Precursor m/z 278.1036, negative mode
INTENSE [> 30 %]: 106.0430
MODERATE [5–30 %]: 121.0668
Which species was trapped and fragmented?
[M-H]-
What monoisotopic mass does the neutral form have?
279.1107
Formula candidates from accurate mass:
C10H13F4N5 (+0.6 ppm), C14H17NO5 (+0.7 ppm), C9H17F4NO4 (+5.4 ppm), C18H17NS (+9.7 ppm), C13H18N3O2P (-10.0 ppm); 18 CHNOPSFCl formulas within 10 ppm
Formula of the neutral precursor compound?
C14H17NO5
What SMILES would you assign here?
COc1ccc(C(=O)N2CCOCC2C(=O)O)c(C)c1
State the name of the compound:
4-(4-methoxy-2-methylbenzoyl)morpholine-3-carboxylic acid
Instrument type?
Bruker timsTOF Pro 2
CE:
60 eV
CCS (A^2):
176.8
